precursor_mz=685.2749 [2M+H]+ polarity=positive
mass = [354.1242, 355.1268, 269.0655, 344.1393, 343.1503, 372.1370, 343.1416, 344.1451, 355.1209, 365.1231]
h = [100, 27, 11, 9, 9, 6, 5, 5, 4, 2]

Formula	C17H18N4O4
Instrument	Bruker timsTOF Pro 2
Collision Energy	20/40/60 eV combined
Ccs	234.5
